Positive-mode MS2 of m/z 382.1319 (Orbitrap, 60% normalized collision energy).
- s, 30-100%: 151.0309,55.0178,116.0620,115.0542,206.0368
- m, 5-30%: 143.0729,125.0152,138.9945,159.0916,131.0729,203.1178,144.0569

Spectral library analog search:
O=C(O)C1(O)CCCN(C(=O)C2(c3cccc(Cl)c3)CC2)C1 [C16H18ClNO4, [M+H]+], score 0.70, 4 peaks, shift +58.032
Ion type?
[M+H]+
Theoretical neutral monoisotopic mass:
381.1244
Give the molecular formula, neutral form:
C21H20ClN3O2
Formula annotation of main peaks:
206.0368 C11H9ClNO+; 143.0729 C10H9N+; 116.0620 C9H8+; 115.0542 C9H7+; 55.0178 C3H3O+
Which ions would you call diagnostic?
125.0152 = chlorobenzyl
Canonical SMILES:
CC(Nc1ccc2c(c1)CCCC(=O)N2)c1ncc(-c2ccc(Cl)cc2)o1
